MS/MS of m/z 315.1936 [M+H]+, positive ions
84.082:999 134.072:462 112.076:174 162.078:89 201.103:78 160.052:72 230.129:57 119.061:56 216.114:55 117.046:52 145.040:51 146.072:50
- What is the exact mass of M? 314.1855
- State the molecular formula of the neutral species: C16H22N6O
- Ion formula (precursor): C16H23N6O+
- MS2 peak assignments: 201.103 C12H13N2O+, 162.078 C7H8N5+, 112.076 C6H10NO+, 84.082 C5H10N+
- In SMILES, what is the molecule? CC(C)n1nnnc1-c1cccc(NC(=O)C2CCCNC2)c1
- Instrument: Bruker timsTOF Pro 2
- Energy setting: 40 eV
- CCS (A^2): 186.5
